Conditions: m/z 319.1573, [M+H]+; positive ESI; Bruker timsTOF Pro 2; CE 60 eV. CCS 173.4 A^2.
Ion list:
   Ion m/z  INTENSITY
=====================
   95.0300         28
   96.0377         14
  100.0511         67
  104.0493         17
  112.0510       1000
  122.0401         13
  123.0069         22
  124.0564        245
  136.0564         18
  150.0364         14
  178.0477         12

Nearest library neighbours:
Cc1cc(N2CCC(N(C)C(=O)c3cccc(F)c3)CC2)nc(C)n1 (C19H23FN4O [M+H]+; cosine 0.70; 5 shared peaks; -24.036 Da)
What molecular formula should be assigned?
C16H19FN4O2
Precursor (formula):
C16H20FN4O2+
What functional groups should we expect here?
amide; benzene ring; aryl fluoride
Identify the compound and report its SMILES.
Cn1cnn(CC(=O)N(c2cccc(F)c2)C2CCCC2)c1=O
